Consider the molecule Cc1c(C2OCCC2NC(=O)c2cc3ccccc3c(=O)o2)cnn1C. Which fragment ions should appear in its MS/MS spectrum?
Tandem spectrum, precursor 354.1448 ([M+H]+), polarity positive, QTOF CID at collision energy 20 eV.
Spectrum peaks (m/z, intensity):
Peak m/z;Height;ion
97.076;9;C5H9N2+
145.029;4;C9H5O2+
147.092;2;C9H11N2+
165.103;9;C9H13N2O+
228.066;12;C13H10NO3+
240.066;3;C14H10NO3+
258.076;100;C14H12NO4+
324.135;4;C18H18N3O3+
336.135;20;C19H18N3O3+
354.145;20;C19H20N3O4+
CCS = 191.9
